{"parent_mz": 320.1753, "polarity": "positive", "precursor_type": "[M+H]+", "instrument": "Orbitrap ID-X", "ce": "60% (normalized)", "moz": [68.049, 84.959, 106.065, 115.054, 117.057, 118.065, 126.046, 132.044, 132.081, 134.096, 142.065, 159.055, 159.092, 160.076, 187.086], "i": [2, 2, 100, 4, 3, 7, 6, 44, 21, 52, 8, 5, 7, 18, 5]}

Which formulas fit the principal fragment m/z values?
134.096 C9H12N+; 132.044 C8H6NO+; 106.065 C7H8N+
Calculated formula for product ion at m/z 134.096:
C9H12N+
Lost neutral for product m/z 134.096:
C11H10N2O
Formula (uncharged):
C20H21N3O
Structure, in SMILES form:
CCn1cc(NC(=O)N2CCCc3ccccc32)c2ccccc21
